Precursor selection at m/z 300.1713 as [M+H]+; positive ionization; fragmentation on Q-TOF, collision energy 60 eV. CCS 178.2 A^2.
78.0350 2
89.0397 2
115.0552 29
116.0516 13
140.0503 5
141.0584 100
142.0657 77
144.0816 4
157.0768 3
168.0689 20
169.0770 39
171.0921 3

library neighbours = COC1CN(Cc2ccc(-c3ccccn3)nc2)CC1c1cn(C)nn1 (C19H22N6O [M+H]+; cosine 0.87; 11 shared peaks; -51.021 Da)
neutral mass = 299.1634
formula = C17H21N3O2
groups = alcohol, tertiary amine, pyridine, piperidine
name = 1-({[2,2'-bipyridin]-5-yl}methyl)-3-(hydroxymethyl)piperidin-4-ol
smiles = OCC1CN(Cc2ccc(-c3ccccn3)nc2)CCC1O
